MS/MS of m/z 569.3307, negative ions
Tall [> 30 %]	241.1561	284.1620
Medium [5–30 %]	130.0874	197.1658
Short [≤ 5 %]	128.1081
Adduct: [2M-H]-
Neutral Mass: 285.1689
Formula: C13H23N3O4
Fragments: 284.1620 C13H22N3O4-; 241.1561 C12H21N2O3-; 197.1658 C11H21N2O-; 130.0874 C6H12NO2-
Smiles: CCC(C)C(NC(=O)C1CCCN(C(N)=O)C1)C(=O)O
Instrument: Bruker timsTOF Pro 2
Collision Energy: stepped 20/40/60 eV
Ccs: 234.1
